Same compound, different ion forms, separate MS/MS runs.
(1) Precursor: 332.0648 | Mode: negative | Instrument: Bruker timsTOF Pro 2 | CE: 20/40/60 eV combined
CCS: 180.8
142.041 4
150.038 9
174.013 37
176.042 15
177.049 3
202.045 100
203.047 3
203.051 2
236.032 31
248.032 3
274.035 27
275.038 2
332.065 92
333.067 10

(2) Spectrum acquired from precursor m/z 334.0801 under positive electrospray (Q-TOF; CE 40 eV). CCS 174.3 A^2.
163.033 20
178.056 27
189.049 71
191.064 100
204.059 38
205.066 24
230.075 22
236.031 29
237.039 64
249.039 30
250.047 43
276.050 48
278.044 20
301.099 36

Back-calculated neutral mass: 333.0721 from 332.0648 as [M-H]-; 333.0728 from 334.0801 as [M+H]+.
FORMULA	C14H15N5OS2
FRAGMENTS	from the [M-H]- precursor, 236.032 C10H10N3S2-, 202.045 C10H8N3S-, 176.042 C9H8N2S-, 174.013 C8H4N3S-
SMILES	Cc1nnc(CSc2nc(N)c3c4c(sc3n2)CCCC4)o1
